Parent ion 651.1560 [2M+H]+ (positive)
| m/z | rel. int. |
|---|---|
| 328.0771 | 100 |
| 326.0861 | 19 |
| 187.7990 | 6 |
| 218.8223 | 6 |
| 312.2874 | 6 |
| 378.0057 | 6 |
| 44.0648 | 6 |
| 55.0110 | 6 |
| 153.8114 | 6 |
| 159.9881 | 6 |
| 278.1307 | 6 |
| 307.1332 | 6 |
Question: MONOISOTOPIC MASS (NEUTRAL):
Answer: 325.0749
Question: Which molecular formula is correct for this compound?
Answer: C15H17Cl2N3O
Question: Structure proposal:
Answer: Clc1ccc(OCCCc2nnc3n2CCCC3)c(Cl)c1
Question: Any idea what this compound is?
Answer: 3-[3-(2,4-dichlorophenoxy)propyl]-5H,6H,7H,8H-[1,2,4]triazolo[4,3-a]pyridine
Question: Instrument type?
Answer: Bruker timsTOF Pro 2
Question: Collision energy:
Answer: 20/40/60 eV combined
Question: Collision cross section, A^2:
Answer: 228.2
